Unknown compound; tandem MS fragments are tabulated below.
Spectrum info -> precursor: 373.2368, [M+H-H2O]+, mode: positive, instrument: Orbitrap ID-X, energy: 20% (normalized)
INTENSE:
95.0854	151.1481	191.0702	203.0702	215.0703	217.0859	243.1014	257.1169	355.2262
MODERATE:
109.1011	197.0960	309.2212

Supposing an [M+H-H2O]+ ion, M works out to 373.2368 + 17.0033 = 390.2401 Da.
Note: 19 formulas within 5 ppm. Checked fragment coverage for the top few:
C13H32F2N6O5 -0.3 ppm, 49%
C18H35ClN4O3 +0.8 ppm, 83%
C21H36F2O2S -0.8 ppm, 90%
C23H34O5 -1.4 ppm, 100%
Note: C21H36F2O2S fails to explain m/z 309.2212, but C23H34O5 accounts for it as C22H29O+.
Most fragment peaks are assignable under C23H34O5, so it is kept (-1.4 ppm, RDBE 7).
Formulas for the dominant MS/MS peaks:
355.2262 C23H31O3+, loss of water (H2O)
257.1169 C16H17O3+, loss of C7H16O
243.1014 C15H15O3+, loss of C8H18O
215.0703 C13H11O3+, loss of C10H22O
203.0702 C12H11O3+, loss of C11H22O
Identify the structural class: Benzenoids > Benzene and substituted derivatives > Phenoxyacetic acid derivatives
The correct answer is Treprostinil, C23H34O5, SMILES CCCCCC(O)CCC1C(O)CC2Cc3c(cccc3OCC(=O)O)CC21.
